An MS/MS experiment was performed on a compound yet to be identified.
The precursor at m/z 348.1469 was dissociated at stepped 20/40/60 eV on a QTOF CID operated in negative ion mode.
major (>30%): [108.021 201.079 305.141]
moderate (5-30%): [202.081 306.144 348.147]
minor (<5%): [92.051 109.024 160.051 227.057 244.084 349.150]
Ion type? [M-H]-
What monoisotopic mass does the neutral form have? 349.1539
Peak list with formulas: 305.141 C18H17N4O-; 244.084 C11H10N5O2-; 227.057 C11H7N4O2-; 201.079 C10H9N4O-; 108.021 C4H2N3O-; 92.051 C6H6N-
Can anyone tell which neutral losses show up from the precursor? CHNO (isocyanic acid) to 305.141
Molecular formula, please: C19H19N5O2
Equivalents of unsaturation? 13
Best-matching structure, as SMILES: NC(=O)Nc1cccc(C(=O)Nc2ccnn2CCc2ccccc2)c1
